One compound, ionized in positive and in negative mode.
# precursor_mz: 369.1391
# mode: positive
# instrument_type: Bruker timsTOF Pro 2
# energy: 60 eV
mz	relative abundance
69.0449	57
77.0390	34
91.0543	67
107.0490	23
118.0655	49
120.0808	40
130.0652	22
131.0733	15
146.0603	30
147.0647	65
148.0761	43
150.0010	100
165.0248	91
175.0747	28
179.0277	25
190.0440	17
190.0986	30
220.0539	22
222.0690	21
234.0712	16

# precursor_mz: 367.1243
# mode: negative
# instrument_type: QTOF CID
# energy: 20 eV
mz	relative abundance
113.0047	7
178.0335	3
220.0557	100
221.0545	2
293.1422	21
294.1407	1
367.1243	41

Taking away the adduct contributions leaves 368.1318 from 369.1391 as [M+H]+; 368.1316 from 367.1243 as [M-H]-.
Formula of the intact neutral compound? C19H20N4O2S
Formula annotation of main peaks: from the [M-H]- precursor, 220.0557 C10H10N3OS-, 178.0335 C9H8NOS-, 113.0047 C8HO-
Top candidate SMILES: COc1ccc(-n2c(C)nnc2SCC(=O)Nc2ccc(C)cc2)cc1
